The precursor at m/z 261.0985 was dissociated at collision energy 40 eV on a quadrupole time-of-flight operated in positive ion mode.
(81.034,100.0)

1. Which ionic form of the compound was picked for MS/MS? [M+H]+
2. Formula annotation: C12H12N4O3
3. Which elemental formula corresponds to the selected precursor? C12H13N4O3+
4. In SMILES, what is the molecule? Cn1c(NCc2ccoc2)c(C#N)c(=O)n(C)c1=O
